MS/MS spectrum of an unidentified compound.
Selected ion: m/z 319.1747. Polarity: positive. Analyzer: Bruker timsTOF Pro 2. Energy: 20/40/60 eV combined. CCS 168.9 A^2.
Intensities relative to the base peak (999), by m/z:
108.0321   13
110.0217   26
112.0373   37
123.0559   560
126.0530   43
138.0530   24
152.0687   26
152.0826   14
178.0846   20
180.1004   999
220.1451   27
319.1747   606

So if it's [M+H]+, the molecule itself is 319.1747 - 1.0073 = 318.1674 Da.
Accurate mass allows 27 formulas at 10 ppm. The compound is C14H21F3N4O (+2.1 ppm, 5 rings plus double bonds).
Identify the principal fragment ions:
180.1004 C8H13F3N+, loss of C6H9N3O
126.0530 C4H7F3N+, loss of C10H15N3O
123.0559 C6H7N2O+, loss of C8H15F3N2
112.0373 C3H5F3N+, loss of C11H17N3O
We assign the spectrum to 3-ethyl-N-{[1-(2,2,2-trifluoroethyl)piperidin-4-yl]methyl}-1H-pyrazole-5-carboxamide, formula C14H21F3N4O, SMILES CCc1cc(C(=O)NCC2CCN(CC(F)(F)F)CC2)[nH]n1.
